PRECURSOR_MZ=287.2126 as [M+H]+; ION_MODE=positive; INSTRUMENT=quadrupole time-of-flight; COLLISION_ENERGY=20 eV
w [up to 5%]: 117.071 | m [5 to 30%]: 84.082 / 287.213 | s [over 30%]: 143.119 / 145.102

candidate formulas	C18H26N2O (+2.8 ppm), C13H26F4N2 (+7.4 ppm), C11H23FN8 (+8.2 ppm), C15H30N2OS (-8.9 ppm); 8 CHNOPSFCl formulas within 10 ppm
formula	C18H26N2O
fragments	145.102 C11H13+, 143.119 C7H15N2O+, 84.082 C5H10N+
diagnostic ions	84.082 = tetrahydropyridinium (piperidine type)
smiles	c1cccc2c1CCCCC2N1CCC(NC(C)=O)CC1
